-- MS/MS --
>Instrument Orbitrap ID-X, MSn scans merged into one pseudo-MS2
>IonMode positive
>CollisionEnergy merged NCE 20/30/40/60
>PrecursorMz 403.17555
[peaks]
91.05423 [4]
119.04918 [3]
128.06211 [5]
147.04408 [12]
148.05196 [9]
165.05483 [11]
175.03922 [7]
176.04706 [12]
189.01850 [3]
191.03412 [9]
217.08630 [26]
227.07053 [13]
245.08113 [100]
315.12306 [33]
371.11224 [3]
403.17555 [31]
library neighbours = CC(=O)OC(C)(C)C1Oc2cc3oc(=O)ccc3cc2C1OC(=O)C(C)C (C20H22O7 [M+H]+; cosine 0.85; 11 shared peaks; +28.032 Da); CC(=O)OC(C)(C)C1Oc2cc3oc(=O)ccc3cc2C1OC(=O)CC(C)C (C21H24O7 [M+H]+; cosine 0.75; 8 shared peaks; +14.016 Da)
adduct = [M+H]+
candidate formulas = C13H28FN4O7P (+0.8 ppm), C22H26O7 (+1.0 ppm), C17H27ClN4O5 (+3.2 ppm); 67 CHNOPSFCl formulas within 5 ppm
formula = C22H26O7
diagnostic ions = 91.05423 = benzyl/tropylium
class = Coumarins and derivatives / Furanocoumarins
smiles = c1c2c(cc3oc(=O)ccc13)OC(C(C)(C)OC(=O)C(C)C)C2OC(=O)C(C)C
